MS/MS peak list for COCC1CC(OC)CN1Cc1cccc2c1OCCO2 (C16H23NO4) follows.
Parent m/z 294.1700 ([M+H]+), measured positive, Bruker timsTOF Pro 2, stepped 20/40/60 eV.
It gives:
+++ [over 30%]: 149.0610 [C9H9O2+] / 294.1703 [C16H24NO4+]. ++ [5 to 30%]: 77.0392 [C6H5+] / 105.0343 [C7H5O+]. + [up to 5%]: 91.0548 [C7H7+] / 93.0704 [C7H9+] / 103.0548 [C8H7+] / 144.1027 [C7H14NO2+].
